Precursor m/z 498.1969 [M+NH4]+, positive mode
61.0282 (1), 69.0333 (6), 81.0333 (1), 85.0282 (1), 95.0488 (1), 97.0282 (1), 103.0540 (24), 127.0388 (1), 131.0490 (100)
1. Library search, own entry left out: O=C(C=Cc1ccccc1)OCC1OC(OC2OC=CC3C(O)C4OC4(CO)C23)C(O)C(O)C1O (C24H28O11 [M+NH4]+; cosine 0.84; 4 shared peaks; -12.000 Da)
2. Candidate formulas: C23H28O11 (-0.2 ppm), C17H27ClF2N8O2S (-0.7 ppm), C16H26ClFN8O6 (-3.6 ppm); 168 CHNOPSFCl formulas within 5 ppm
3. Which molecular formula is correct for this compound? C23H28O11
4. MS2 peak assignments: 131.0490 C9H7O+; 103.0540 C8H7+; 69.0333 C4H5O+
5. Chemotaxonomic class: Fatty Acyls / Fatty acyl glycosides
6. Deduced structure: COC(=O)C1=CC(O)C(O)C(OC2OC(CO)C(O)C(O)C2OC(=O)C=Cc2ccccc2)C1
7. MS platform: Orbitrap ID-X
8. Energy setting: NCE 60
